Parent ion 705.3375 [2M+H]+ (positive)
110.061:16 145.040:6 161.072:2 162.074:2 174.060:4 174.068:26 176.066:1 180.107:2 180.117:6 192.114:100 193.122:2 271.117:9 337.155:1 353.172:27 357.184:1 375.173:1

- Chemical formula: C18H20N6O2
- Assigned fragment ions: 353.172 C18H21N6O2+; 192.114 C10H14N3O+; 174.068 C9H8N3O+; 145.040 C8H5N2O+; 110.061 C6H8NO+
- Candidate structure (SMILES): CN1C(=O)CC(CNC(=O)c2ccc3[nH]cnc3c2)C1c1cnn(C)c1
- Instrument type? Bruker timsTOF Pro 2
- Which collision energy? 40 eV
- Collision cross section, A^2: 269.9
